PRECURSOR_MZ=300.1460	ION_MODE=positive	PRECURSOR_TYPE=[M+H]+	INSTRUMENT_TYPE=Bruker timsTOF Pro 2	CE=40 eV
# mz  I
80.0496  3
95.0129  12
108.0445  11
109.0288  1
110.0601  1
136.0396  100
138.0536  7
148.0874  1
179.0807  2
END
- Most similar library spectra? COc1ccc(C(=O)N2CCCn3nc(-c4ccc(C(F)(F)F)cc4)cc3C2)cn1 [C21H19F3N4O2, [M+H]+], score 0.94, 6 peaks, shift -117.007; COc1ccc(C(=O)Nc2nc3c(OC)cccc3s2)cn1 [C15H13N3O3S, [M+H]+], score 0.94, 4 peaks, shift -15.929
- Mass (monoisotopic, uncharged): 299.1382
- Elemental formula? C15H17N5O2
- What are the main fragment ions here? 138.0536 C7H8NO2+, 136.0396 C7H6NO2+, 108.0445 C6H6NO+, 80.0496 C5H6N+
- Count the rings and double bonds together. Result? 10
- Which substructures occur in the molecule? amide; pyridine; piperazine; pyrimidine
- Proposed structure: Cn1cc(C(=O)N2CCN(c3ncccn3)CC2)ccc1=O
